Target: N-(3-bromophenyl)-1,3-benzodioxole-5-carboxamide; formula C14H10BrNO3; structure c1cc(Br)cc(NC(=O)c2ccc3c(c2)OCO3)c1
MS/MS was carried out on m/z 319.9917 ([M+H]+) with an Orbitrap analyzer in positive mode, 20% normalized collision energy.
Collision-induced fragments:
95.0486:9[C6H7O+] 111.0434:2 123.0434:21[C7H7O2+] 149.0227:70[C8H5O3+] 197.9545:8[C7H5BrNO+] 319.9915:100[C14H11BrNO3+]
